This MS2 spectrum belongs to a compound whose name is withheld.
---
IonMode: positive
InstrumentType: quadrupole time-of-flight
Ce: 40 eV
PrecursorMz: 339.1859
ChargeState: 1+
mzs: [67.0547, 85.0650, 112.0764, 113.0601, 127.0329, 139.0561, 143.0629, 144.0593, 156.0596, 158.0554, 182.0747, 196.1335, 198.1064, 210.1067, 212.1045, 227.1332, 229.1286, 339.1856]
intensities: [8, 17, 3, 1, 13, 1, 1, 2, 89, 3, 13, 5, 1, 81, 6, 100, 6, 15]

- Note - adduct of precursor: [M+H]+
- Neutral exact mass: 338.1776
- Precursor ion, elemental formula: C16H27N4O2S+
- For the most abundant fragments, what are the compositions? 227.1332 C10H19N4S+, 210.1067 C10H16N3S+, 196.1335 C11H18NO2+, 182.0747 C8H12N3S+, 156.0596 C6H10N3S+, 127.0329 C5H7N2S+, 85.0650 C5H9O+, 67.0547 C5H7+
- What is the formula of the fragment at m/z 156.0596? C6H10N3S+
- Which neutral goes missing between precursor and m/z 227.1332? C6H8O2
- Empirical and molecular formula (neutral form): C16H26N4O2S
- Compute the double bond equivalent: 6
- Functional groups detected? amide, aniline nitrogen, piperidine
- Enter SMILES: CC(C)c1nnc(N2CCC(NC(=O)C3CCOCC3)CC2)s1
- What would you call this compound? N-{1-[5-(propan-2-yl)-1,3,4-thiadiazol-2-yl]piperidin-4-yl}oxane-4-carboxamide
